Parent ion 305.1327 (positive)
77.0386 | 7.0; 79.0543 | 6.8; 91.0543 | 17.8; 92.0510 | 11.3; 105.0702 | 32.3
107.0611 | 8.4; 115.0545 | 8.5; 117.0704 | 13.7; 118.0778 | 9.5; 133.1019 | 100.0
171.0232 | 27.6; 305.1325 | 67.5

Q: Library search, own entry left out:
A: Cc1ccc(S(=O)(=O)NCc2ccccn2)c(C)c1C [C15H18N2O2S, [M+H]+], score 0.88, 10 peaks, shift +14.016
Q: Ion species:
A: [M+H]+
Q: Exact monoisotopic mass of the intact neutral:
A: 304.1245
Q: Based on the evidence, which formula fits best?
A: C16H20N2O2S
Q: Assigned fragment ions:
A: 133.1019 C10H13+, 117.0704 C9H9+, 92.0510 C6H6N+
Q: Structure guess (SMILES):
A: c1(S(=O)(=O)NCc2ccccn2)cc(C)c(C)c(C)c1C
Q: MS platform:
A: Bruker timsTOF Pro 2
Q: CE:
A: stepped 20/40/60 eV
Q: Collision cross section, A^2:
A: 173.8
